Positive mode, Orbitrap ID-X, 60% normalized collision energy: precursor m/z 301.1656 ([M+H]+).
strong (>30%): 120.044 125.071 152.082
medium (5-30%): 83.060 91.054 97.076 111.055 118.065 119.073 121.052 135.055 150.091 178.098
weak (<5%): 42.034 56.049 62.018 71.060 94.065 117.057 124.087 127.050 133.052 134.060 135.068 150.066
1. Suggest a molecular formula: C16H20N4O2
2. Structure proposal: COc1ccccc1N1CCN(c2nccn(C)c2=O)CC1
3. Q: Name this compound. 3-[4-(2-methoxyphenyl)piperazin-1-yl]-1-methyl-1,2-dihydropyrazin-2-one
